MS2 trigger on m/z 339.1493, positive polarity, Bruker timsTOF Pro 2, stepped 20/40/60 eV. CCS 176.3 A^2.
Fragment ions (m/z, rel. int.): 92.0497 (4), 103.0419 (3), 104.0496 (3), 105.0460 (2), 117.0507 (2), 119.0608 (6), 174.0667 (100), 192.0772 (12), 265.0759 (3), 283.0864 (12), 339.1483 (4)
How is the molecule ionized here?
[M+H]+
Which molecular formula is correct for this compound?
C15H22N4O3S
Structure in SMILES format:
Cn1ncc(C(=O)NCCS(=O)(=O)C(C)(C)C)c1-n1cccc1
